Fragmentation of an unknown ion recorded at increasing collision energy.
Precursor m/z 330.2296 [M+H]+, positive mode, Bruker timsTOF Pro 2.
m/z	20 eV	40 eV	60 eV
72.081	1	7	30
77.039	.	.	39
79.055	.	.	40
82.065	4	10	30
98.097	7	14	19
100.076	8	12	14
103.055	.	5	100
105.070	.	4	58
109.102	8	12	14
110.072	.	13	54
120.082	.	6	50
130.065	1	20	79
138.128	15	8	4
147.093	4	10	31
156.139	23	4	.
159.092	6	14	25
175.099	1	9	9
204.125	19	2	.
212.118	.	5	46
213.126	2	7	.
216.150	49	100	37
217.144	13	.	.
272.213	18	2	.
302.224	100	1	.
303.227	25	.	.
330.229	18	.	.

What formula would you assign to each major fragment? 204.125 C10H14N5+; 156.139 C9H18NO+; 138.128 C9H16N+; 120.082 C8H10N+; 109.102 C8H13+; 105.070 C8H9+; 103.055 C8H7+; 100.076 C5H10NO+
Neutral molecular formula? C18H27N5O
Q: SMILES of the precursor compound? Cc1cccc(C)c1-n1nnnc1CNC1CC(C)(C)OC1(C)C
